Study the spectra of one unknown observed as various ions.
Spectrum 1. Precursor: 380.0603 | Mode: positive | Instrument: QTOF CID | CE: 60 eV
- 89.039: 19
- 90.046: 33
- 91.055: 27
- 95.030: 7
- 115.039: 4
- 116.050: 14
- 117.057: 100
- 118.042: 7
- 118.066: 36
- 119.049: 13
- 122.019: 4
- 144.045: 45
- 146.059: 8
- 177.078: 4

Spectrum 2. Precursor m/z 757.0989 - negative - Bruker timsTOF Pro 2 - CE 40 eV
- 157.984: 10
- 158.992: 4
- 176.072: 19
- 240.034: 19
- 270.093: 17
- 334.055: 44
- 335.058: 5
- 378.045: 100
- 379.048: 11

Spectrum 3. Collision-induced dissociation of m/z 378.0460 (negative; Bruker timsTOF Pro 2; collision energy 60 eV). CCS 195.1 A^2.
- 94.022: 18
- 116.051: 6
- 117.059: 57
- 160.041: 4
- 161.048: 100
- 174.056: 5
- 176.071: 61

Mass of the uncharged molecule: 379.0530 from 380.0603 as [M+H]+, 379.0531 from 757.0989 as [2M-H]-, 379.0533 from 378.0460 as [M-H]-.
What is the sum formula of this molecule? C17H14FNO6S
Major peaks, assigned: from the [M+H]+ precursor, 144.045 C9H6NO+, 117.057 C8H7N+, 116.050 C8H6N+, 91.055 C7H7+, 90.046 C7H6+
Please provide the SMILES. COC(=O)c1ccc2c(c1)CCN2S(=O)(=O)c1cc(C(=O)O)ccc1F
Compound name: 4-fluoro-3-{[5-(methoxycarbonyl)-2,3-dihydro-1H-indol-1-yl]sulfonyl}benzoic acid
